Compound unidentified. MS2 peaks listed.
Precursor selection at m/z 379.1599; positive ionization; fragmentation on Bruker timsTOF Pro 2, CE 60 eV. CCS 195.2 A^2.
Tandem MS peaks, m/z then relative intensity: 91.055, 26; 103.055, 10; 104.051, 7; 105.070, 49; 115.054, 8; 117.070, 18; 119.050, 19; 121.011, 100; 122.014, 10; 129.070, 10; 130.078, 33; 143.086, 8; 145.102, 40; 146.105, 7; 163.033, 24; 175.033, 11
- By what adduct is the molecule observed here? [M+H]+
- What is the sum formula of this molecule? C21H22N4OS
- SMILES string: c1(CNC(=O)N2CCCC2c2cccc(C)c2)nnc(-c2ccccc2)s1
